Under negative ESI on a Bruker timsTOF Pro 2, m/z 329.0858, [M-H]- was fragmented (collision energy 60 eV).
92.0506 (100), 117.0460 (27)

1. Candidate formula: C16H12F2N4O2
2. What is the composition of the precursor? C16H11F2N4O2-
3. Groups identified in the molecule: amide, benzene ring
4. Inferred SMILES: O=C(Nc1ccc(OC(F)F)cc1)c1cnn(-c2ccccc2)n1
